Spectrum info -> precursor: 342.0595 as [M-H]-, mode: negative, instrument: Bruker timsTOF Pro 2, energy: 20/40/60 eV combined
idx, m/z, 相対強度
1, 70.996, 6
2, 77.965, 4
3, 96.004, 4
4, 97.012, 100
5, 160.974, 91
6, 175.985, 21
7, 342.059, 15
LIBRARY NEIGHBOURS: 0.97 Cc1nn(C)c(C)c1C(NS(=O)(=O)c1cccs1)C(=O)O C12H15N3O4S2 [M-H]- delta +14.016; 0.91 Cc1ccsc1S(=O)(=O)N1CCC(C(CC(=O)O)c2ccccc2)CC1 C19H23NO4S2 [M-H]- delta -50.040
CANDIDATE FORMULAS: C13H17N3O4S2 (+2.1 ppm), C10H10FN7O6 (-2.6 ppm), C10H16Cl2F5N3 (+7.7 ppm), C12H10N9O2P (-8.0 ppm); 97 CHNOPSFCl formulas within 10 ppm
FORMULA: C13H17N3O4S2
SMILES: Cc1ccsc1S(=O)(=O)NC(C(=O)O)c1c(C)nn(C)c1C
